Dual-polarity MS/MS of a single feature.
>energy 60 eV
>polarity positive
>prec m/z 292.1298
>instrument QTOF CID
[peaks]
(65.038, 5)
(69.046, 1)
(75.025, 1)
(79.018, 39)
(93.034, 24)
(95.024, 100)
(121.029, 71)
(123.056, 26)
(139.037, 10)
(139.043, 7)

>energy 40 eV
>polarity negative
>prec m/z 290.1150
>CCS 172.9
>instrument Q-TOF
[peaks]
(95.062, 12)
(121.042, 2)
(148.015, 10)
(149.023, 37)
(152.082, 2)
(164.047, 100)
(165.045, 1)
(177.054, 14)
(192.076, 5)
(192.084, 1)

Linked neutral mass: 291.1225 from 292.1298 as [M+H]+, 291.1223 from 290.1150 as [M-H]-
What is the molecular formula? C14H17N3O4. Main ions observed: from the [M-H]- precursor, 149.023 C8H5O3-; 95.062 C5H7N2-. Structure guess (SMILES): O=C(O)c1cc(CN(C)C(=O)c2cnn(CC)c2)oc1C.
